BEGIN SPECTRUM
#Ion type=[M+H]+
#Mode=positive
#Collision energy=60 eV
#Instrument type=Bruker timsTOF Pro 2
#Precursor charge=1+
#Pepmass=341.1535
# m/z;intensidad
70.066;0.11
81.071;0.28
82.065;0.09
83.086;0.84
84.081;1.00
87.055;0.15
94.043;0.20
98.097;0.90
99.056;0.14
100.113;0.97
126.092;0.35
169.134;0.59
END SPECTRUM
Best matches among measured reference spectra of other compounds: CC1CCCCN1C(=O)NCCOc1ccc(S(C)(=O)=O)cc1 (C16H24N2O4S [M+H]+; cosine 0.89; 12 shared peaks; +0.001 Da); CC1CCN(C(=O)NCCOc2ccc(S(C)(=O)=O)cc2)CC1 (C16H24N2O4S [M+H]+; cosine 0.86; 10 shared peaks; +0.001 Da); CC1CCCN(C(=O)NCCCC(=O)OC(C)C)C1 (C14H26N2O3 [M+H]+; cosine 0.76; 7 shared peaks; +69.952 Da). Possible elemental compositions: C9H24N8O2S2 (-0.4 ppm), C15H22FN4O2P (-0.6 ppm), C16H24N2O4S (+1.6 ppm), C18H26Cl2N2 (-3.2 ppm); 58 CHNOPSFCl formulas within 10 ppm. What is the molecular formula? C16H24N2O4S. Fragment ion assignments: 100.113 C6H14N+; 98.097 C6H12N+; 84.081 C5H10N+. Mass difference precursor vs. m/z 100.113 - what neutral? C10H11NO4S. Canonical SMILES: CC1CCCN(C(=O)NCCOc2ccc(S(C)(=O)=O)cc2)C1.
